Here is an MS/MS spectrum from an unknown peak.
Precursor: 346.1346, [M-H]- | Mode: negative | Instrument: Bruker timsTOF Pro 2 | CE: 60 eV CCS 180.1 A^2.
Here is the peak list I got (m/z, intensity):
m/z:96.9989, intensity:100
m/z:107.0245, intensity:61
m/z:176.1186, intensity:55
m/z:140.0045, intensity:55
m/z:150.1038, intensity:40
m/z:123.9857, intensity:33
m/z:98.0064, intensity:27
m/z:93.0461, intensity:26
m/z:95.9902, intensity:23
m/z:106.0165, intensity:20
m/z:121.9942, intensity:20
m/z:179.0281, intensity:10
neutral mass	347.1416
fragments	176.1186 C10H14N3-; 150.1038 C8H12N3-; 123.9857 C5H2NOS-; 121.9942 C5H2N2S-; 98.0064 C4H4NS-; 96.9989 C4H3NS-; 95.9902 C4H2NS-; 93.0461 C5H5N2-
formula	C16H21N5O2S
smiles	CC(C(=O)Nc1sccc1C(N)=O)N1CCC(c2cn[nH]c2)CC1
